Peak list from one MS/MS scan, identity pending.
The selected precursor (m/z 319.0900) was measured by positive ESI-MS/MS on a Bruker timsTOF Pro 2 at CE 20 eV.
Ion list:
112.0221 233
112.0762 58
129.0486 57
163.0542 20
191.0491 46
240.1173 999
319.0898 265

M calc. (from [M+H]+): 319.0900 - 1.0073 = 318.0827 Da
Mass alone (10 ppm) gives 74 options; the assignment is C11H18N4O3S2, error +2.2 ppm, RDBE 5.
Explaining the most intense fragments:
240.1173 C11H18N3OS+, loss of HNO2S
191.0491 C6H11N2O3S+, loss of C5H8N2S
129.0486 C5H9N2S+, loss of C6H10N2O3S
112.0762 C6H10NO+, loss of C5H9N3O2S2
112.0221 C5H6NS+, loss of C6H13N3O3S
Best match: Cc1ncc(CNC(=O)C2CCN(S(N)(=O)=O)CC2)s1 [C11H18N4O3S2]
